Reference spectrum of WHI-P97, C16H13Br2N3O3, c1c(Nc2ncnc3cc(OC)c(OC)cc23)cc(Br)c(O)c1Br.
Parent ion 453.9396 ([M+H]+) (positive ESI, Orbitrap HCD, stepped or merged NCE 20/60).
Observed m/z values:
# + [below 5%]
344.003 [C15H11BrN3O2+] 329.018 328.980 174.042 [C9H6N2O2+] 162.042
# ++ [5-30%]
409.915 [C14H10Br2N3O2+] 374.014 [C16H13BrN3O3+] 358.990 [C15H10BrN3O3+] 357.983 [C15H9BrN3O3+] 330.996 329.988 [C14H9BrN3O2+] 281.081 280.072 190.061 [C9H8N3O2+]
# +++ [above 30% of base peak]
453.939 [C16H14Br2N3O3+] 437.910 [C15H10Br2N3O3+]
